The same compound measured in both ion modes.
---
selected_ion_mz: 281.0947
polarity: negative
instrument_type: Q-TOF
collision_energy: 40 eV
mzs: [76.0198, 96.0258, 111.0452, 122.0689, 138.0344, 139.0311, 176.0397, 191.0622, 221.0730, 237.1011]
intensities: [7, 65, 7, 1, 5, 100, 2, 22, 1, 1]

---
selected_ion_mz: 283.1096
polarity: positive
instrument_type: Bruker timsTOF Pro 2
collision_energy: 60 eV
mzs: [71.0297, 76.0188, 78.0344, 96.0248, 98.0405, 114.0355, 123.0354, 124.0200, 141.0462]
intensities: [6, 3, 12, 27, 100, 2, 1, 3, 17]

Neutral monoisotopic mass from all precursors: 282.1020 from 281.0947 as [M-H]-, 282.1023 from 283.1096 as [M+H]+.
Formula	C13H15FN2O4
Fragments	from the [M-H]- precursor, 191.0622 C10H8FN2O-, 139.0311 C6H4FN2O-, 111.0452 C6H7O2-, 96.0258 C5H3FN-, 76.0198 C5H2N-
Smiles	O=C(O)CC1(NC(=O)c2cncc(F)c2)CCOCC1
